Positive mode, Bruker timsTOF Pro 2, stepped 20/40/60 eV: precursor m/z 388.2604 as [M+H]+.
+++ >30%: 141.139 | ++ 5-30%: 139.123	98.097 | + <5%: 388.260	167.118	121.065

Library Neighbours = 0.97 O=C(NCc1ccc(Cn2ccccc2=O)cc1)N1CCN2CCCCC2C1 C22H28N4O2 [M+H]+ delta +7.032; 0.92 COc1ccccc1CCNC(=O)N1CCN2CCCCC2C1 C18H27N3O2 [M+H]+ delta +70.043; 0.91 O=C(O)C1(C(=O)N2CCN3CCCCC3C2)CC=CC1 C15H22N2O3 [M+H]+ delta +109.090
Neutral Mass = 387.2522
Formula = C22H33N3O3
Smiles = COc1ccc(C2(CNC(=O)N3CCN4CCCCC4C3)CCOCC2)cc1
